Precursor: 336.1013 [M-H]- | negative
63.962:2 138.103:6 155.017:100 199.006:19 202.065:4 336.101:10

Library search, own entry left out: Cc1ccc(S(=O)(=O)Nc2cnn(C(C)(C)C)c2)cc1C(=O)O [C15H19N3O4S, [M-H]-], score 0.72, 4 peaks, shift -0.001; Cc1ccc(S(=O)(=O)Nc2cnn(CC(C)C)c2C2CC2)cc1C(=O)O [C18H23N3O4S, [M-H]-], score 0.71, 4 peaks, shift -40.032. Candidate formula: C15H19N3O4S. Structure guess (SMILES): Cc1ccc(S(=O)(=O)Nc2cc(C(C)(C)C)[nH]n2)cc1C(=O)O. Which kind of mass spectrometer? Orbitrap ID-X. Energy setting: 30% (normalized).
